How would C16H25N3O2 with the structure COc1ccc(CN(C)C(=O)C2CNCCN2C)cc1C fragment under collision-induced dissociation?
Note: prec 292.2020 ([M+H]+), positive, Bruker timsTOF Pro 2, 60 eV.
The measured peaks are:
135.0806	999	C9H11O+
91.0544	998	C7H7+
70.0653	489	C4H8N+
99.0921	446	C5H11N2+
120.0571	328	C6H6N3+
84.0684	162	C4H8N2+
119.0493	146	C8H7O+
79.0544	131	C6H7+
77.0387	100	C6H5+
105.0702	98	C8H9+
83.0601	52	C4H7N2+
65.0390	42	C5H5+
103.0541	42	C8H7+
